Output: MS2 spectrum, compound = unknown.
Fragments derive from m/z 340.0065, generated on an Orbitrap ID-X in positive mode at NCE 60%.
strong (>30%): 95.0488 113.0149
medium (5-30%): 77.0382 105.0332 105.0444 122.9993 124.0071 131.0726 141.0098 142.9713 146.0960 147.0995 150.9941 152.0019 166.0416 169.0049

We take [M+H]+, so the intact neutral weighs 340.0065 - 1.0073 = 338.9992 Da.
Accurate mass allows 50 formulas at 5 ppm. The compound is C11H14ClNO5S2 (-2.9 ppm, 5 rings plus double bonds).
Interpretation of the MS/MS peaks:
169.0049 C8H6ClO2+, loss of C3H9NO3S2
150.9941 C8H4ClO+, loss of C3H11NO4S2
141.0098 C7H6ClO+, loss of C4H9NO4S2
122.9993 C7H4Cl+, loss of C4H11NO5S2
113.0149 C6H6Cl+, loss of C5H9NO5S2
These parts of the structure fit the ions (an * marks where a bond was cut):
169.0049 *c1cc(Cl)cc(C(=O)O)c1C
150.9941 *C(=O)c1cc(Cl)cc(*)c1C
122.9993 *c1cc(Cl)cc(*)c1C
Formula C11H14ClNO5S2 - structure Cc1c(C(=O)O)cc(Cl)cc1S(=O)(=O)NCC[S+](C)[O-].
